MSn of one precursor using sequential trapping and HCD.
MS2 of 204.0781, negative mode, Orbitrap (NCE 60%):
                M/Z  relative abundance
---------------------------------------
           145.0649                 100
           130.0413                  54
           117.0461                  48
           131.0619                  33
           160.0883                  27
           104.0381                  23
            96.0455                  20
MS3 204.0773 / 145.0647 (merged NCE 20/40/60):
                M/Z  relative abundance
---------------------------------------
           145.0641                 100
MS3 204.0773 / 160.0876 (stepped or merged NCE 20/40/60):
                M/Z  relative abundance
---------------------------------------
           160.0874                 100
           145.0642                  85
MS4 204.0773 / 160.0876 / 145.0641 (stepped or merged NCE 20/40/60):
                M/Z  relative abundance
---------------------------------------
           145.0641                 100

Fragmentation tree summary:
C10H10N3O2-, minus C2H3O2 gives C8H7N3-
C10H10N3O2-, minus CO2 gives C9H10N3-, minus CH3 gives C8H7N3-
adduct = [M-H]-
formula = C10H11N3O2
smiles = c1c(C)nc2c(c1C(=O)O)c(C)nn2C
name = 1,3,6-trimethyl-1H-pyrazolo[3,4-b]pyridine-4-carboxylic acid
